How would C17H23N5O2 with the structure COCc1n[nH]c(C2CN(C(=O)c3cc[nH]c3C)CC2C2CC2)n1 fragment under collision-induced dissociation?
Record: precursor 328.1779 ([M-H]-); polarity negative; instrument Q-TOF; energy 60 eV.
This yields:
INTENSE, >30%: m/z 178.0986
MODERATE, 5-30%: m/z 90.0366	92.0502	106.0417	107.0497	138.0674	148.0860	151.0789	162.0693	190.1218	191.1310	222.1449
FAINT, <5%: m/z 189.1129	205.1105	221.1392
Ion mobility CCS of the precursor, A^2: 190.5
